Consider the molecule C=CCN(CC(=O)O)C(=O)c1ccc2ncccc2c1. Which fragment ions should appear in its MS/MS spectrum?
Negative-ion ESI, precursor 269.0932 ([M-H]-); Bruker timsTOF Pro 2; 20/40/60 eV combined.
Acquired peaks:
mz,intensity,formula
96.045,180,C5H6NO-
128.050,999,C9H6N-
142.066,497,
182.048,284,C11H6N2O-
197.109,354,C13H13N2-
223.088,318,C14H11N2O-
225.103,904,C14H13N2O-
269.093,210,C15H13N2O3-
Collision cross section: 241.4
